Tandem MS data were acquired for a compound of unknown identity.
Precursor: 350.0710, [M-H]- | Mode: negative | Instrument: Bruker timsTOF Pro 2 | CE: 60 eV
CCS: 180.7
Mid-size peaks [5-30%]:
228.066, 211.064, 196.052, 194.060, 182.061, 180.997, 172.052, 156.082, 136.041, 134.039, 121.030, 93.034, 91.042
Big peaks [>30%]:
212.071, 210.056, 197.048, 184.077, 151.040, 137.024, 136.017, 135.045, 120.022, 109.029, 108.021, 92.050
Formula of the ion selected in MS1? C16H16NO6S-
Deduce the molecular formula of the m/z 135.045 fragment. C8H7O2-
Anyone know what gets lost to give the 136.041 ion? C9H10O4S
Formula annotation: C16H17NO6S
In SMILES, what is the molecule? c1(S(=O)(=O)Nc2ccc(C(=O)O)cc2)cc(OC)c(OC)cc1C
